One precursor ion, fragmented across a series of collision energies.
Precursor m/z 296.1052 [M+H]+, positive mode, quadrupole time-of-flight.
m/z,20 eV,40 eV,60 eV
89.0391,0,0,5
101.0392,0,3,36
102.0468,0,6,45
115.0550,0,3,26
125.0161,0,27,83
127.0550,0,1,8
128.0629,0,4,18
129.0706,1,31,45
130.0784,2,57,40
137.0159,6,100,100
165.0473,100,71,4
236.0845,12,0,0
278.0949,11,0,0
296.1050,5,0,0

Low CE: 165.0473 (C10H10Cl+) most intense. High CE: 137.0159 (C8H6Cl+) most intense.
{"fragments": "278.0949 C15H17ClNO2+; 236.0845 C13H15ClNO+; 165.0473 C10H10Cl+; 137.0159 C8H6Cl+; 130.0784 C10H10+; 129.0706 C10H9+; 128.0629 C10H8+; 125.0161 C7H6Cl+", "formula": "C15H18ClNO3", "smiles": "CC(CC(=O)O)NC(=O)C1(c2ccc(Cl)cc2)CCC1"}
